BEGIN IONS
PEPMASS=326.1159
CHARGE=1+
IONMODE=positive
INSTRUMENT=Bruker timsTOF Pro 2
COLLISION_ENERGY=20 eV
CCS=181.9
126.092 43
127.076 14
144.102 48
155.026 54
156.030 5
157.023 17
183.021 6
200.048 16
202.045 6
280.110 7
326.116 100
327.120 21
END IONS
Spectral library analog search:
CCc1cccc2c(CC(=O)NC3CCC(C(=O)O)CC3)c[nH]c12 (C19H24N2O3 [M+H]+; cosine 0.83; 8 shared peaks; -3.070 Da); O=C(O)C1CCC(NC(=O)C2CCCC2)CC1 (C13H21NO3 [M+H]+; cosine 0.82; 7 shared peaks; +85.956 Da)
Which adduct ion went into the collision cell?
[M+H]+
Anyone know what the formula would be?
C16H20ClNO4
Composition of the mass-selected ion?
C16H21ClNO4+
Major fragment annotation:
280.110 C15H19ClNO2+, 200.048 C9H11ClNO2+, 183.021 C9H8ClO2+, 155.026 C8H8ClO+, 144.102 C7H14NO2+, 127.076 C7H11O2+, 126.092 C7H12NO+
Which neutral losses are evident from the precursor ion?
CH2O2 (formic acid (or H2O + CO)) to 280.110
Which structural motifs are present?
carboxylic acid; amide; methoxy; benzene ring; aryl chloride
Translate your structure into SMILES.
COc1ccc(Cl)cc1CC(=O)NC1CCC(C(=O)O)CC1
